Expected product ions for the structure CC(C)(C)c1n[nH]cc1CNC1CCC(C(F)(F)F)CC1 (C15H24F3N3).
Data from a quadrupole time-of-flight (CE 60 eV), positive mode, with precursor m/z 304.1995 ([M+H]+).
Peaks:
122.085  999; 95.061  285; 137.108  195; 121.077  174; 83.061  58; 109.077  42; 107.061  36; 94.066  32; 81.046  29; 80.051  27
CCS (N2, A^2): 174.1
